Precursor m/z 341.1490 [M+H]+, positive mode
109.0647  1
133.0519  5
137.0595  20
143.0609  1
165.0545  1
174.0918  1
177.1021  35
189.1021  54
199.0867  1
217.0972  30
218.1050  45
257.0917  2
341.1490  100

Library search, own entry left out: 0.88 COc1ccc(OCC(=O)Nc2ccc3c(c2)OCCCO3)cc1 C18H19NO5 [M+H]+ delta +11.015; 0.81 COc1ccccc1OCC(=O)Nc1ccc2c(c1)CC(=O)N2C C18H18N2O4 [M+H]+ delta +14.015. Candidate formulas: C19H20N2O4 (-1.7 ppm), C14H29ClN2OS2 (+2.2 ppm), C13H29N2O2PS2 (+2.7 ppm), C12H26ClN4O3P (-4.1 ppm), C13H25ClN2O6 (+4.7 ppm); 30 CHNOPSFCl formulas within 5 ppm. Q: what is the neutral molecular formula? C19H20N2O4. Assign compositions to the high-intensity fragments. 218.1050 C12H14N2O2+; 217.0972 C12H13N2O2+; 189.1021 C11H13N2O+; 177.1021 C10H13N2O+; 137.0595 C8H9O2+; 133.0519 C8H7NO+. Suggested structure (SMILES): COc1ccc(OCC(=O)Nc2ccc(N3CCCC3=O)cc2)cc1. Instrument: Orbitrap ID-X. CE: 20% (normalized).
